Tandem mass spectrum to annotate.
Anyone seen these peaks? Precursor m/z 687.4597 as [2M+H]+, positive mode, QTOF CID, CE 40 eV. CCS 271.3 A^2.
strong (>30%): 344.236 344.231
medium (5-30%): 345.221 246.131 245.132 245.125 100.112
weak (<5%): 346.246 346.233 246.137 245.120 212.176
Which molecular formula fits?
C20H29N3O2
Resolved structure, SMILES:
CN(CC1CCC1)C(=O)NC1CCN(C(=O)CCc2ccccc2)C1
